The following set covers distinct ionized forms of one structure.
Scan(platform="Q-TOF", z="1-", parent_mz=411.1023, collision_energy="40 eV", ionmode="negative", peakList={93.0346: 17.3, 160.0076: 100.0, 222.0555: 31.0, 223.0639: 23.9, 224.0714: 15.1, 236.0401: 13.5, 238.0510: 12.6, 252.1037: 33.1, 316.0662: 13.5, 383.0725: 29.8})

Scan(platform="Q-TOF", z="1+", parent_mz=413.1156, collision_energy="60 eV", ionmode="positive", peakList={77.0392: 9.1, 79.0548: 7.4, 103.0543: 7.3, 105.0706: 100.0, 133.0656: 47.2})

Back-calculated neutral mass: 412.1096 from 411.1023 as [M-H]-; 412.1083 from 413.1156 as [M+H]+.
Elemental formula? C21H20N2O5S
Annotate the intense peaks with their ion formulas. from the [M+H]+ precursor, 133.0656 C9H9O+; 105.0706 C8H9+; 103.0543 C8H7+; 79.0548 C6H7+; 77.0392 C6H5+
Elucidated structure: O=C(NC1CCOc2ccccc21)c1cccc(S(=O)(=O)NCc2ccco2)c1
